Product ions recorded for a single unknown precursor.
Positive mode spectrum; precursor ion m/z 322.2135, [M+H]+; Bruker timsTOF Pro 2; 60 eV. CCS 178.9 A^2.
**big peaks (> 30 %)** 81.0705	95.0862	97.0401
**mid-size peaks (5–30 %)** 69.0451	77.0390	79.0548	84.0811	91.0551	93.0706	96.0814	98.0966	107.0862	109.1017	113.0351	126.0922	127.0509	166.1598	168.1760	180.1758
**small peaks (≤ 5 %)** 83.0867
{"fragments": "166.1598 C11H20N+, 127.0509 C5H7N2O2+, 97.0401 C4H5N2O+, 95.0862 C7H11+, 81.0705 C6H9+", "diagnostic_ions": "84.0811 = tetrahydropyridinium (piperidine type)", "formula": "C17H27N3O3", "rdbe": "6", "groups": "amide; piperidine", "smiles": "Cc1noc(COCC(=O)N2CCCC3(CCCCCC3)C2)n1"}
